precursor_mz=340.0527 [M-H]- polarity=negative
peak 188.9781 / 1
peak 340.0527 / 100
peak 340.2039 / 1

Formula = C14H16ClN3O3S
Instrument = Orbitrap ID-X
Collision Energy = NCE 20%
